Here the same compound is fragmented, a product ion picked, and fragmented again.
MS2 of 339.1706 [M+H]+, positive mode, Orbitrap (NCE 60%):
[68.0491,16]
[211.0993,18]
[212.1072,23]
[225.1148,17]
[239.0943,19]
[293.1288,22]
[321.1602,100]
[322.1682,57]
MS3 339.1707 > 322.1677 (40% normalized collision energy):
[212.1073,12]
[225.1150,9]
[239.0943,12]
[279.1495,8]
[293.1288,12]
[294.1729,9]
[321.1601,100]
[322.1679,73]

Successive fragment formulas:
C20H23N2O3+ -(HO)-> C20H22N2O2+
Proposed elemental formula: C20H22N2O3. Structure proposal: COc1ccc2c(c1)N1C(=O)CC34C=CC[N+]5([O-])CCC2C(CC3)C145.
